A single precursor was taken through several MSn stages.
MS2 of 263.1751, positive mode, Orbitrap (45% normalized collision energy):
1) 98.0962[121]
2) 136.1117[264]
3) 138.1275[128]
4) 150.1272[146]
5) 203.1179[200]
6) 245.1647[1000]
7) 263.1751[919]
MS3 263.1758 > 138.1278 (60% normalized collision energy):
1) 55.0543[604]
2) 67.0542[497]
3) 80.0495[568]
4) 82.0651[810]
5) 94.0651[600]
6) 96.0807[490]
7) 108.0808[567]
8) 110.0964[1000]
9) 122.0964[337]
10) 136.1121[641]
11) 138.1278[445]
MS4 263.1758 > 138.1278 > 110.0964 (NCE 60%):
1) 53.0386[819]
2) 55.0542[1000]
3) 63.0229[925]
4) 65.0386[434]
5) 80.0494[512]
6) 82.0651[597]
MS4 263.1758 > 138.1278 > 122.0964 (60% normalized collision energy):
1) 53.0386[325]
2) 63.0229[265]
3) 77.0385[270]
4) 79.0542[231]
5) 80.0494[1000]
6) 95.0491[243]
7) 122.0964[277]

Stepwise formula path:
C15H23N2O2+ -(C6H7NO2)-> C9H16N+ -(C2H4)-> C7H12N+
C15H23N2O2+ -(C6H7NO2)-> C9H16N+ -(CH4)-> C8H12N+
adduct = [M+H]+
formula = C15H22N2O2
np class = Alkaloids; Lysine alkaloids
smiles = O=C1C=CCC2C3CCC[N+]4([O-])CCCC(CN12)C34
name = Oxysophocarpine
